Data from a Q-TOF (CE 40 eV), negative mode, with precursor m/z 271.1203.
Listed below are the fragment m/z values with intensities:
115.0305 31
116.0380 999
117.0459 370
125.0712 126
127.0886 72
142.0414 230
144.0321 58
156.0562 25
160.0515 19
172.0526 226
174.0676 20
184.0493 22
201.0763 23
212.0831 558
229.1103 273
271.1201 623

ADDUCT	[M-H]-
NEUTRAL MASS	272.1273
FRAGMENTS	212.0831 C12H10N3O-, 117.0459 C7H5N2-, 116.0380 C7H4N2-
FORMULA	C14H16N4O2
SMILES	C1C(NC(C)=O)CCN1C(=O)c1ccc2nc[nH]c2c1
NAME	N-[1-(1H-1,3-benzodiazole-5-carbonyl)pyrrolidin-3-yl]acetamide
